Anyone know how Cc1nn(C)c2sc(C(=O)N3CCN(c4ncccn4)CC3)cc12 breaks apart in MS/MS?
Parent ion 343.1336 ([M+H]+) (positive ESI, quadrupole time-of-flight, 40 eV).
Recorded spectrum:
mz,Abund,annotation
66.0339,0.03,C4H4N+
107.0606,0.02,C6H7N2+
110.0068,0.14,
122.0717,0.02,C6H8N3+
149.0840,0.03,
151.0335,0.06,C7H7N2S+
179.0281,1.00,C8H7N2OS+
181.0236,0.05,
